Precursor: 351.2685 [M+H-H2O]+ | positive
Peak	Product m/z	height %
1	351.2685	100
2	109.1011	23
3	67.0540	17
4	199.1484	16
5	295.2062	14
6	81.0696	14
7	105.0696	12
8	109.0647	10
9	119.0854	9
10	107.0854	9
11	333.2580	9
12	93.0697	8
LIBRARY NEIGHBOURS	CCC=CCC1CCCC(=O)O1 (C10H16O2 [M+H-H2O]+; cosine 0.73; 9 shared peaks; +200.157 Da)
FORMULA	C25H36O2
FRAGMENTS	199.1484 C15H19+; 109.1011 C8H13+; 67.0540 C5H7+
CLASS	Lipids and lipid-like molecules > Prenol lipids > Sesterterpenoids
NP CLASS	Terpenoids / Sesterterpenoids / Ophiobolane sesterterpenoids
GROUPS	ketone, alcohol
NAME	(6a)-21,21-O-dihydroophiobolin G
SMILES	CC(C)=CC=CC(C)C1CCC2(C)CC3C(C)=CC(=O)C3C(CO)=CCC12
MAIN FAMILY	Trichocomaceae
INSTRUMENT	Orbitrap ID-X
COLLISION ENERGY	stepped or merged NCE 20/30/60
